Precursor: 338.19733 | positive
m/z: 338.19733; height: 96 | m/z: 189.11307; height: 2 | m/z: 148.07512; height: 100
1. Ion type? [M+H]+
2. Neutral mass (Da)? 337.1903
3. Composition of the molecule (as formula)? C19H23N5O
4. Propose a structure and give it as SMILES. CN(C)c1cccc(C(=O)N2CC3CN(c4ncccn4)CC3C2)c1
5. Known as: N,N-dimethyl-3-[5-(pyrimidin-2-yl)-octahydropyrrolo[3,4-c]pyrrole-2-carbonyl]aniline
6. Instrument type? Orbitrap ID-X
7. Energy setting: NCE 20
